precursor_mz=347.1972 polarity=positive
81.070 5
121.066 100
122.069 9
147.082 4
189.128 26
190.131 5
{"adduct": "[M+H]+", "neutral_mass": "346.1893", "candidate_formulas": "C19H26N2O4 (+1.9 ppm), C17H23FN6O (-5.2 ppm), C14H24F2N6O2 (-8.5 ppm); 38 CHNOPSFCl formulas within 10 ppm", "formula": "C19H26N2O4", "fragments": "189.128 C13H17O+; 147.082 C10H11O+; 121.066 C8H9O+; 81.070 C6H9+", "smiles": "COc1ccc(C2(C(=O)N3CCOC(C(N)=O)C3)CCCCC2)cc1", "instrument": "Bruker timsTOF Pro 2", "collision_energy": "40 eV", "ccs": "177.6"}
